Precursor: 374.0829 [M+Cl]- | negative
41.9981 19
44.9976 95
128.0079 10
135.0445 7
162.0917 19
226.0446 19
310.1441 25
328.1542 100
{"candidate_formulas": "C19H18ClN3O (-1.0 ppm), C9H15F6N5O2 (+1.5 ppm), C11H21F4NO4S (+2.2 ppm), C20H13N5O (+4.4 ppm), C12H14F5N5O (+4.9 ppm); 32 CHNOPSFCl formulas within 5 ppm", "formula": "C19H18ClN3O", "precursor_ion": "C19H18Cl2N3O-", "fragments": "41.9981 CNO-", "diagnostic_ions": "41.9981 = cyanate", "smiles": "c1(CC(=O)NC(C)c2cccnc2)cccn1-c1cccc(Cl)c1", "instrument": "Orbitrap ID-X", "collision_energy": "stepped or merged NCE 15/20/60"}
